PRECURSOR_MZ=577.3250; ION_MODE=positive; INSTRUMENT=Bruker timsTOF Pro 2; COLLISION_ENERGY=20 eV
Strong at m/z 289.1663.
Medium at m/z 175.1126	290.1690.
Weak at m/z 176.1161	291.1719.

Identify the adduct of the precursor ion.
[2M+H]+
What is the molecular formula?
C15H20N4O2
How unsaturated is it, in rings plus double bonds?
8
Resolved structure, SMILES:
CC(C)(C)Cc1ccccc1C(=O)NCc1n[nH]c(=O)[nH]1
